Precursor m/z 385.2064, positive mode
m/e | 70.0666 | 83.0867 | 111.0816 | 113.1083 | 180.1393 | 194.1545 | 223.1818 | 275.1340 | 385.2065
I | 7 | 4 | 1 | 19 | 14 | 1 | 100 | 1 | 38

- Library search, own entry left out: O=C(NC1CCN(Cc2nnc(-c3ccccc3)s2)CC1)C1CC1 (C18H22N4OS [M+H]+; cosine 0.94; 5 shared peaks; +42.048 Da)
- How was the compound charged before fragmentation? [M+H]+
- So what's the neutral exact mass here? 384.1984
- So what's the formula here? C21H28N4OS
- Label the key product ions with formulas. 223.1818 C13H23N2O+; 180.1393 C11H18NO+; 113.1083 C6H13N2+; 83.0867 C6H11+; 70.0666 C4H8N+
- Best-matching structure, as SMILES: c1cccc(-c2nnc(CN3CCC(NC(=O)CC4CCCC4)CC3)s2)c1
- Instrument: Bruker timsTOF Pro 2
- Collision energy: stepped 20/40/60 eV
- CCS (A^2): 200.5
